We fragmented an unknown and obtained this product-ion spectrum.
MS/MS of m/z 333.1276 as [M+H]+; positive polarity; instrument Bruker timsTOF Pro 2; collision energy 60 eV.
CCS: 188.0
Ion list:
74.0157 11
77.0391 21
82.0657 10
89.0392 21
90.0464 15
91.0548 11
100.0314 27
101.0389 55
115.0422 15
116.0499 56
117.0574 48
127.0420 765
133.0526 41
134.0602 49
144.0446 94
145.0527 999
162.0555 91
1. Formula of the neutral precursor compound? C17H20N2O3S
2. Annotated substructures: sulfonamide; benzene ring; pyridine; piperidine
3. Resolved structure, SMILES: O=c1ccc2cc(S(=O)(=O)N3CCC(C4CC4)CC3)ccc2[nH]1
